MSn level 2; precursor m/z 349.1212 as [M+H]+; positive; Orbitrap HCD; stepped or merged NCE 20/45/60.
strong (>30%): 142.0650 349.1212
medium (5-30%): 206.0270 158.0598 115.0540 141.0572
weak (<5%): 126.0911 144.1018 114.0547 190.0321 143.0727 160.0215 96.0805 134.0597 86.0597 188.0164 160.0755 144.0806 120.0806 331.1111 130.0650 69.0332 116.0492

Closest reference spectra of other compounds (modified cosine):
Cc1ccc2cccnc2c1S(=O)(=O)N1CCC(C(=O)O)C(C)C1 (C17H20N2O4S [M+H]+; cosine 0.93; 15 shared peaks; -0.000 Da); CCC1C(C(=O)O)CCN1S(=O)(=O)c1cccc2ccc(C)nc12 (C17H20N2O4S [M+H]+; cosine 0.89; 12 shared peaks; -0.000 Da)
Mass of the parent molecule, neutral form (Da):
348.1144
Elemental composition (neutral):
C17H20N2O4S
Peak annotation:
206.0270 C10H8NO2S+; 144.1018 C7H14NO2+; 142.0650 C10H8N+; 126.0911 C7H12NO+; 114.0547 C5H8NO2+
Predicted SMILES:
CCC1C(C(=O)O)CCN1S(=O)(=O)c1c(C)ccc2cccnc12
Name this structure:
2-ethyl-1-[(7-methylquinolin-8-yl)sulfonyl]pyrrolidine-3-carboxylic acid
